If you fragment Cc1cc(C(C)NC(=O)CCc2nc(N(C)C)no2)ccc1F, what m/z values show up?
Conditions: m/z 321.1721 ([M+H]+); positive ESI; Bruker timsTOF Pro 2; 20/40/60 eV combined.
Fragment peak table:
Dominant [> 30 %]:
137.077
Intermediate [5–30 %]:
91.055	115.054	117.070	168.077	185.103
Minor [≤ 5 %]:
100.040	109.045	135.061
CCS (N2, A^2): 181.5
